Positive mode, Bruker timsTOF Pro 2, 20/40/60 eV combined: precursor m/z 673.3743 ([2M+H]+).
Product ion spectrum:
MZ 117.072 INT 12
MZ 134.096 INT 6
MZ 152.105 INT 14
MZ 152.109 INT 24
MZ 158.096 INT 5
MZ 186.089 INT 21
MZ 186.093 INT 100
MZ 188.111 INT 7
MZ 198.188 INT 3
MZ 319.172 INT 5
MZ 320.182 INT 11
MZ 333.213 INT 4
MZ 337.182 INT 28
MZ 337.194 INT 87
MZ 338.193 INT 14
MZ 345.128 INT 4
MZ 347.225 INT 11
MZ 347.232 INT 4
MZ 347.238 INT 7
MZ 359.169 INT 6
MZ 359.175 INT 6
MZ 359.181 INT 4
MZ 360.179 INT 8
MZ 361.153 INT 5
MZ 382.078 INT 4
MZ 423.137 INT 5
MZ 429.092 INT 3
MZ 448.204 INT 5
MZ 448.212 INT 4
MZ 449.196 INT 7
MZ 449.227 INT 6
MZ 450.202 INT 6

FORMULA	C21H24N2O2
PRECURSOR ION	C42H49N4O4+
FRAGMENTS	186.093 C12H12NO+, 152.109 C9H14NO+, 117.072 C9H9+
GROUPS	amide; alcohol; benzene ring; indole
SMILES	O=C(CCCc1c[nH]c2ccccc12)NCC(O)Cc1ccccc1
